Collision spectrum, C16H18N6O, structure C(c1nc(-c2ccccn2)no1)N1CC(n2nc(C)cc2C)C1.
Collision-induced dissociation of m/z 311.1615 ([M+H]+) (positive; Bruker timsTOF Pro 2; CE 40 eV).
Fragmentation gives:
68.0498 100 C4H6N+
78.0342 31 C5H4N+
97.0762 28 C5H9N2+
105.0449 11 C6H5N2+
109.0765 13 C6H9N2+
111.0556 24
120.0557 15 C6H6N3+
121.0764 4 C7H9N2+
123.0920 4 C7H11N2+
132.0554 16 C7H6N3+
133.0767 5 C8H9N2+
135.0920 59 C8H11N2+
137.1070 5 C8H13N2+
146.0720 6 C8H8N3+
158.0725 5
160.0863 3
164.1182 25 C9H14N3+
178.0975 5
